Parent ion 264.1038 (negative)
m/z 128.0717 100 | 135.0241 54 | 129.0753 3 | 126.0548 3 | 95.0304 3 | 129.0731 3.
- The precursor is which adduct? [M-H]-
- Formula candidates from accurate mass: C12H18F3NS (-0.5 ppm), C14H16FNO3 (-1.3 ppm), C17H15NO2 (+3.0 ppm), C7H13F2N7O2 (+4.5 ppm), C9H19N3O4S (+5.5 ppm); 17 CHNOPSFCl formulas within 10 ppm
- Identify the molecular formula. C14H16FNO3
- RDB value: 7
- Functional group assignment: carboxylic acid; amide; benzene ring; piperidine; aryl fluoride
- Compound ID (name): (2R)-1-[2-(4-fluorophenyl)acetyl]piperidine-2-carboxylic acid
- Structure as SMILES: O=C(O)C1CCCCN1C(=O)Cc1ccc(F)cc1
- MS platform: Bruker timsTOF Pro 2
- Collision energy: 60 eV
- CCS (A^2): 162.7
